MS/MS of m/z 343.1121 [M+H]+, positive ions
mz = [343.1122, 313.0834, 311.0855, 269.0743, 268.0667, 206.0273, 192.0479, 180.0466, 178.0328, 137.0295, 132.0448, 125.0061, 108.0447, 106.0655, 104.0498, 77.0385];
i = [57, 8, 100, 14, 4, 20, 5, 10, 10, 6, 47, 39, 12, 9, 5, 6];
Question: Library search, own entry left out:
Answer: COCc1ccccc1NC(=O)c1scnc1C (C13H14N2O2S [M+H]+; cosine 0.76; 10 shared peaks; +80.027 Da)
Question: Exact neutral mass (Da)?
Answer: 342.1038
Question: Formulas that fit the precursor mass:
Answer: C18H15F5O (+1.5 ppm), C18H18N2O3S (+3.0 ppm), C13H25Cl2N2O2P (+5.1 ppm), C15H14N6O4 (-8.3 ppm); 90 CHNOPSFCl formulas within 10 ppm
Question: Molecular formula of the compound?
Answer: C18H18N2O3S
Question: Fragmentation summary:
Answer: 311.0855 C17H15N2O2S+; 269.0743 C15H13N2OS+; 206.0273 C10H8NO2S+; 178.0328 C9H8NOS+; 132.0448 C8H6NO+
Question: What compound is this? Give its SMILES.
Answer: COCc1ccccc1NC(=O)c1sc(-c2ccc(C)o2)nc1C
Question: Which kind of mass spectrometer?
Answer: Bruker timsTOF Pro 2
Question: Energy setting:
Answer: 20/40/60 eV combined
Question: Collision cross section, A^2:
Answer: 183.0
